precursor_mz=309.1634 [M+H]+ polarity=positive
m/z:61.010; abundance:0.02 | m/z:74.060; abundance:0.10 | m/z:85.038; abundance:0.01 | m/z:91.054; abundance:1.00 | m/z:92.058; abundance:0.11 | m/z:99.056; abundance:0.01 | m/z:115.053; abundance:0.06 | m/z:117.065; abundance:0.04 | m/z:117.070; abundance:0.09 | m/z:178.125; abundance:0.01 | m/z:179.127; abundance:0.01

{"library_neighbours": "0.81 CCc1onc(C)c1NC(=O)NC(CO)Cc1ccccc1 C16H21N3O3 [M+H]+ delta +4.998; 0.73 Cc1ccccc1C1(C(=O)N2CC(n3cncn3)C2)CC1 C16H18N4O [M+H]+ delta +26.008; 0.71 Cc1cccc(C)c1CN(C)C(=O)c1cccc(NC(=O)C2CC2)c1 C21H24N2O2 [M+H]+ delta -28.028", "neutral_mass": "308.1558", "formula": "C16H24N2O2S", "precursor_ion": "C16H25N2O2S+", "rdbe": "6", "smiles": "C1(Cc2ccccc2)CN(C(=O)C(N)CCSC)CCO1", "instrument": "Bruker timsTOF Pro 2", "collision_energy": "60 eV", "ccs": "169.6"}
